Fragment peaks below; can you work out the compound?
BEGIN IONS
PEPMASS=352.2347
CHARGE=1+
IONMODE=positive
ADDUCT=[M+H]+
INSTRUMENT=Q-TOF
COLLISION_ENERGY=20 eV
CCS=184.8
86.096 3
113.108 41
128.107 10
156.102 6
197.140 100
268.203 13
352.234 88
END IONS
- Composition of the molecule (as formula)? C17H29N5O3
- Proposed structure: CC(=O)NC(CC(C)C)C(=O)N1CCCN(Cc2noc(C)n2)CC1
